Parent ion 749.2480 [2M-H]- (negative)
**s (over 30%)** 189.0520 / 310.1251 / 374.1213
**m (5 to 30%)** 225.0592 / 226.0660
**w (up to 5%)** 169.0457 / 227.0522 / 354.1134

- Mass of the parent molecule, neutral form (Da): 375.1282
- Neutral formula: C20H19F2NO4
- List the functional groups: carboxylic acid; amide; benzene ring; aryl fluoride
- Resolved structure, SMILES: C(C(=O)O)N(C(=O)c1ccc(-c2ccc(F)cc2)cc1F)C1CCOCC1
- MS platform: Bruker timsTOF Pro 2
- Collision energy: 20/40/60 eV combined
- Collision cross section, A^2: 275.4
